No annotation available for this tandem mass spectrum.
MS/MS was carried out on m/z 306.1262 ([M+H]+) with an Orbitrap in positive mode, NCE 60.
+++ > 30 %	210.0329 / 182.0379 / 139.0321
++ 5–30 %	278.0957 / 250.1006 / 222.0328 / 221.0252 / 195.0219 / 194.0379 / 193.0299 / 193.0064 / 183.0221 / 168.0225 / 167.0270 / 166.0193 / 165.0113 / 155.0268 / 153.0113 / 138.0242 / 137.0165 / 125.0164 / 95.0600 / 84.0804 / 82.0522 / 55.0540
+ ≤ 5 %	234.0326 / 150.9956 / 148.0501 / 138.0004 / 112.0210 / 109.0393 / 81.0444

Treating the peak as [M+H]+ leaves a neutral of 306.1262 - 1.0073 = 305.1189 Da.
20 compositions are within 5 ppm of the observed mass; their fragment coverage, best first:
C15H19N3O2S -2.9 ppm, 100%
C14H21ClFNO3 -1.6 ppm, 92%
C8H16FN9OS +2.2 ppm, 74%
C10H20ClN7S -0.1 ppm, 72%
Peak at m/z 138.0004: consistent with C6H4NOS+ from C15H19N3O2S, impossible for C14H21ClFNO3.
Given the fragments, C15H19N3O2S is the most plausible formula (-2.9 ppm; RDBE 8).
Explaining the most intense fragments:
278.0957 C13H16N3O2S+, loss of ethylene (C2H4)
210.0329 C8H8N3O2S+, loss of C7H12
195.0219 C8H7N2O2S+, loss of C7H13N
182.0379 C7H8N3OS+, loss of C8H12O
166.0193 C7H6N2OS+, loss of C8H14NO
139.0321 C6H7N2S+, loss of C9H13NO2
55.0540 C4H7+, loss of C11H13N3O2S
Verdict: CCC1(CNC(=O)c2cnc3c(c2)NC(=O)CS3)CCC1 (formula C15H19N3O2S).
